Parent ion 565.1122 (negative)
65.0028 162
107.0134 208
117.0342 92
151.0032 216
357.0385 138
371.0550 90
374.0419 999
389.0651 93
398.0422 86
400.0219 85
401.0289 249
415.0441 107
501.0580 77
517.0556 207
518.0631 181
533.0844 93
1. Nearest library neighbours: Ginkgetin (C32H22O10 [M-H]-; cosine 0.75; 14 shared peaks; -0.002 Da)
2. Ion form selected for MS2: [M-H]-
3. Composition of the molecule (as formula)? C32H22O10
4. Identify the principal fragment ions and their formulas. 533.0844 C31H17O9-; 518.0631 C30H14O9-; 517.0556 C30H13O9-; 415.0441 C23H11O8-; 398.0422 C23H10O7-; 371.0550 C22H11O6-; 151.0032 C7H3O4-; 117.0342 C8H5O-
5. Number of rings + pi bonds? 22
6. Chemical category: Phenylpropanoids and polyketides > Flavonoids > Biflavonoids and polyflavonoids
7. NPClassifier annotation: Shikimates and Phenylpropanoids > Flavonoids
8. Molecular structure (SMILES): c1(-c2cc(-c3cc(=O)c4c(O)cc(O)cc4o3)ccc2OC)c(O)cc(O)c2c(=O)cc(-c3ccc(OC)cc3)oc12
9. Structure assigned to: Isoginkgetin
10. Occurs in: Ginkgo biloba, Podocarpus neriifolius, Podocarpus macrophyllus, Podocarpus latifolius
11. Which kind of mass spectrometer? Orbitrap ID-X
12. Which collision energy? NCE 60
